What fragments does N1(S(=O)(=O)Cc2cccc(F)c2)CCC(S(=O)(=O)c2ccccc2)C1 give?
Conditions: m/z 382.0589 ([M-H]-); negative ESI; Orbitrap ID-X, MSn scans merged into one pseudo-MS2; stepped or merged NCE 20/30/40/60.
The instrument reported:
382.0576, 12 C17H17FNO4S2- / 141.0013, 100 C6H5O2S- / 93.0346, 15 / 77.0396, 4 C6H5- / 63.9623, 96 O2S- / 61.9879, 10
